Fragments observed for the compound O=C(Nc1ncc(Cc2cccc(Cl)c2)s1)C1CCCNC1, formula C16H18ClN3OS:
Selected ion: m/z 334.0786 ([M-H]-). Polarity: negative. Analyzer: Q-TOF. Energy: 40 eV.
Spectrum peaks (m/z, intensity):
major, >30% at m/z 152.0831.
moderate, 5-30% at m/z 97.9961 / 222.0016 / 223.0104 [C10H8ClN2S-].
minor, <5% at m/z 97.9933 / 189.0210 / 334.0799 [C16H17ClN3OS-].
CCS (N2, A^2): 187.7
